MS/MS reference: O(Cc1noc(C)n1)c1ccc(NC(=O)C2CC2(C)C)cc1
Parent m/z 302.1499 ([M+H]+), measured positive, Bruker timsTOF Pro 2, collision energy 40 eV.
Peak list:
S >30%: 164.083, 147.056, 97.065
M 5-30%: 230.130, 162.067, 136.087, 134.072, 123.056, 122.061, 119.061, 109.053, 95.061, 94.065, 92.050, 79.054, 77.039
Collision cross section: 179.7
